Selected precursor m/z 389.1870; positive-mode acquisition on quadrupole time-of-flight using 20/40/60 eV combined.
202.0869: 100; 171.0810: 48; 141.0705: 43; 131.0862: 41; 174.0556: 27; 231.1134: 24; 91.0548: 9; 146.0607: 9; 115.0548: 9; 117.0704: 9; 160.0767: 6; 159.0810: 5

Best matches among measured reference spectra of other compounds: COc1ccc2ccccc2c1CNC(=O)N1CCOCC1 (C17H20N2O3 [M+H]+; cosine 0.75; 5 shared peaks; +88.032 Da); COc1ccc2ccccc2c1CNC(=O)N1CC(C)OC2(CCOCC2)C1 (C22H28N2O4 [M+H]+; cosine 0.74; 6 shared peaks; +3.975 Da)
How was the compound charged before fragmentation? [M+H]+
From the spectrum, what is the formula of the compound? C24H24N2O3
What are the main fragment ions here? 231.1134 C13H15N2O2+; 202.0869 C12H12NO2+; 174.0556 C10H8NO2+; 171.0810 C12H11O+; 146.0607 C9H8NO+; 141.0705 C11H9+; 131.0862 C10H11+; 91.0548 C7H7+
Marker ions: 91.0548 = benzyl/tropylium
Double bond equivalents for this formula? 14
Q: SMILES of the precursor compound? COc1ccc2ccccc2c1CNC(=O)N1CCC2(C1)OCc1ccccc12
